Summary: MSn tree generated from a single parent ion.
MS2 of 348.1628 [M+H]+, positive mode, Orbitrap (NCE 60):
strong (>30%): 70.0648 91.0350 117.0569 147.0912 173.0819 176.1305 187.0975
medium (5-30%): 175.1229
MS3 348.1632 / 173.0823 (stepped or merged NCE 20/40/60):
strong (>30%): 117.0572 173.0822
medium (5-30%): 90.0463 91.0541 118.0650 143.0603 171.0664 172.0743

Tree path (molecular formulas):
C17H20F2N5O+, minus C8H11F2NO gives C9H9N4+
Q: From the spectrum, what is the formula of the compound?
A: C17H19F2N5O
Q: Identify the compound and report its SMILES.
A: C1CN(C(=O)C(F)(F)CC=C)CCN1c1cc(-c2cccnc2)[nH]n1
